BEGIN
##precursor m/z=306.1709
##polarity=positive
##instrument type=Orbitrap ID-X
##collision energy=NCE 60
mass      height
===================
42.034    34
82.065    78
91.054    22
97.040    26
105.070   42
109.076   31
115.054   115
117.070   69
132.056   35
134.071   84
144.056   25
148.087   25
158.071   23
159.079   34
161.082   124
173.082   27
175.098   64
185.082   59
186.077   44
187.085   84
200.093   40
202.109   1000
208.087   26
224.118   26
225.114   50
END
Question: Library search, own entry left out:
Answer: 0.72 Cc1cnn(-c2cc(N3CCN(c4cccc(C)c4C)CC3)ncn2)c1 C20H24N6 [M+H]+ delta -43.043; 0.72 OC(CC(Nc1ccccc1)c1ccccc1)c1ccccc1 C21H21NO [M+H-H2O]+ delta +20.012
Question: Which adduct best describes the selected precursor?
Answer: [M+H]+
Question: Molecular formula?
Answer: C18H19N5
Question: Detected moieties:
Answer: benzene ring; pyrazole
Question: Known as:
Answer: 2-[3-(3,5-dimethyl-1H-pyrazol-1-yl)pyrazin-2-yl]-1,2,3,4-tetrahydroisoquinoline
Question: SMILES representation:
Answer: Cc1cc(C)n(-c2nccnc2N2CCc3ccccc3C2)n1
